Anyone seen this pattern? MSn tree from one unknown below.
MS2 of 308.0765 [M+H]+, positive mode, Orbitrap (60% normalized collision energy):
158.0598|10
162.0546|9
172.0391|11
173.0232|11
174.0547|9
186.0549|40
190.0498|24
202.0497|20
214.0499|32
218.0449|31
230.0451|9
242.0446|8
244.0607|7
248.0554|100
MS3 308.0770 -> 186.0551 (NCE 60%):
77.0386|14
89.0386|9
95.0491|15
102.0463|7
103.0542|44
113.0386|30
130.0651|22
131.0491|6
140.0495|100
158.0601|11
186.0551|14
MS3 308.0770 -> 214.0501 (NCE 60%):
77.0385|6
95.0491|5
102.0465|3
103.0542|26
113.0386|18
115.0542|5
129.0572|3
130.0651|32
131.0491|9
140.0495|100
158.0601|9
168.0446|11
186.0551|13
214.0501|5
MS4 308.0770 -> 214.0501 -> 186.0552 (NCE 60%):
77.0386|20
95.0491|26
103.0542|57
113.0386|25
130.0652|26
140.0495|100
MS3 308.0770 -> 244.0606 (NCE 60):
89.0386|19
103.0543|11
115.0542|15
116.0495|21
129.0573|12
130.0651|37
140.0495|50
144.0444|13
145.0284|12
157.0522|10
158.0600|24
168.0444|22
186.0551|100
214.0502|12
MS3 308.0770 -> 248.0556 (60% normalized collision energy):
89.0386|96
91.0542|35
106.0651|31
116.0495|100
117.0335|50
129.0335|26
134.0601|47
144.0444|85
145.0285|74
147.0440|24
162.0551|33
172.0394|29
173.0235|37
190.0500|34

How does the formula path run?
C14H14NO7+ -(C3H6O5)-> C11H8NO2+
C14H14NO7+ -(C2H6O4)-> C12H8NO3+ -(CO)-> C11H8NO2+
C14H14NO7+ -(CH4O3)-> C13H10NO4+
C14H14NO7+ -(C2H4O2)-> C12H10NO5+
Formula	C14H13NO7
Class	Quinolines and derivatives / Benzoquinolines
Np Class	Alkaloids > Tyrosine alkaloids > Amarylidaceae alkaloids
Name	Narciclasine
Smiles	O=C1NC2C(=CC(O)C(O)C2O)c2cc3c(c(O)c21)OCO3
Main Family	Amaryllidaceae
